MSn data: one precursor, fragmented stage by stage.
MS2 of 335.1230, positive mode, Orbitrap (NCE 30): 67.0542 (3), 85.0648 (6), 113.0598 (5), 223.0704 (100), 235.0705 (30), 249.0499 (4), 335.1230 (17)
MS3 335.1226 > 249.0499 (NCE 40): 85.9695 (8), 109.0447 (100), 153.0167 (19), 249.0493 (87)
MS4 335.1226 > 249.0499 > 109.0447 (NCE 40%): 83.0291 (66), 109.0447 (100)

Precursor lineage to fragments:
C17H20FN2O2S+ -(C5H10O)-> C12H10FN2OS+ -(C5H4N2OS)-> C7H6F+
Selected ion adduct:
[M+H]+
Formula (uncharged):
C17H19FN2O2S
Can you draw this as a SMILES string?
Cc1nc(NC(=O)C2CCCOC2)sc1Cc1ccc(F)cc1
